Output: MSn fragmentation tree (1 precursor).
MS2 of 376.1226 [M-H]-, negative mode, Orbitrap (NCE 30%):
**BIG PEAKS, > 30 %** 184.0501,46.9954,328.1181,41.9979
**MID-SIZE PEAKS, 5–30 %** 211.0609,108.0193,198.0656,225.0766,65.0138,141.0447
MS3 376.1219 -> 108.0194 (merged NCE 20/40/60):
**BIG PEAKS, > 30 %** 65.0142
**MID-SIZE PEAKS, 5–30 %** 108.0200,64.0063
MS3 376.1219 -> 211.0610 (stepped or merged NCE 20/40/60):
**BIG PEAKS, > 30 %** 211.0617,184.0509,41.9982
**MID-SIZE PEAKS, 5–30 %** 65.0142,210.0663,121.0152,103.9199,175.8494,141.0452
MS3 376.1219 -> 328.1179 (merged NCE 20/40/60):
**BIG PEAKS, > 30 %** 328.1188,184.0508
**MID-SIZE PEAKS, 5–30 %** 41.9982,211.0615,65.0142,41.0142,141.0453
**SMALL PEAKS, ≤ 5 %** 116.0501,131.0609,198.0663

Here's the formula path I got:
C20H18N5OS- -(CH4S)-> C19H14N5O-
1. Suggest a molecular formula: C20H19N5OS
2. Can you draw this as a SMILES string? CSc1nn(Cc2ccccc2)c(N)c1-c1nc(-c2cccc(C)c2)no1
